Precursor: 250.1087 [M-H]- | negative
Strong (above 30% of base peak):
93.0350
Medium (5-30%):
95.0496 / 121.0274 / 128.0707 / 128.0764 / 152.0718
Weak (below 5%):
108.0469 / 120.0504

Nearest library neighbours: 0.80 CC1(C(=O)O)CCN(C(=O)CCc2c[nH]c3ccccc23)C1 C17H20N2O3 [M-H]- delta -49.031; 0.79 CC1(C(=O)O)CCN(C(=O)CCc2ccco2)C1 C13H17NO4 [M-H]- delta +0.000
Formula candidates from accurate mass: C13H17NO4 (+0.9 ppm), C14H13N5 (-4.5 ppm), C11H22FNS2 (-7.1 ppm), C11H14FN5O (-9.0 ppm); 9 CHNOPSFCl formulas within 10 ppm
Give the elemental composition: C13H17NO4
Which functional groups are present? carboxylic acid; amide; piperidine; furan
Identify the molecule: (2R)-1-[3-(furan-2-yl)propanoyl]piperidine-2-carboxylic acid
Candidate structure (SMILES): O=C(O)C1CCCCN1C(=O)CCc1ccco1
Instrument: Bruker timsTOF Pro 2
Which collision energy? 60 eV
Collision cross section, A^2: 161.4
